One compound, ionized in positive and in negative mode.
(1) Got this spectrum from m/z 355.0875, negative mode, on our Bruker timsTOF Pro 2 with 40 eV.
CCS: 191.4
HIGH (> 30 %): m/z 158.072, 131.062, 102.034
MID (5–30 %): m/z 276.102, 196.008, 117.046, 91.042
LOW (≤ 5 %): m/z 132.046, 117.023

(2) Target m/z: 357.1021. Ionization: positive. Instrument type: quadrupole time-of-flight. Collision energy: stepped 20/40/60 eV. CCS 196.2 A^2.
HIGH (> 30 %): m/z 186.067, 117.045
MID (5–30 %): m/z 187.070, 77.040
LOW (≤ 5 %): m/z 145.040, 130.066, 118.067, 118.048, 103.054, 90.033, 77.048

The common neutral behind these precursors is 356.0948 from 355.0875 as [M-H]-; 356.0948 from 357.1021 as [M+H]+.
{"formula": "C17H16N4O3S", "fragments": "from the [M+H]+ precursor, 186.067 C10H8N3O+, 77.040 C6H5+", "smiles": "Cc1nn(-c2ccccc2)nc1C(=O)Nc1cccc(S(C)(=O)=O)c1"}
